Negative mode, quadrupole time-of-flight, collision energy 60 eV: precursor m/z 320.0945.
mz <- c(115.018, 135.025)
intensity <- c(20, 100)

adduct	[M-H]-
neutral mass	321.1013
candidate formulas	C20H11N5 (+1.0 ppm), C16H16FNO5 (+1.6 ppm), C8H21ClFN5O3S (-6.2 ppm), C9H21FNO8P (+9.0 ppm), C14H15F4NO3 (+9.3 ppm); 58 CHNOPSFCl formulas within 10 ppm
formula	C16H16FNO5
smiles	O=C(NCC1(C(=O)O)CCOCC1)c1cc2cc(F)ccc2o1
